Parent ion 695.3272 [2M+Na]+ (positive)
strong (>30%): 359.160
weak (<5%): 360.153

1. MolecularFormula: C18H20N6O
2. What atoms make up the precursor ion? C36H40N12NaO2+
3. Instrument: Bruker timsTOF Pro 2
4. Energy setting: 40 eV
5. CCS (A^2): 249.5
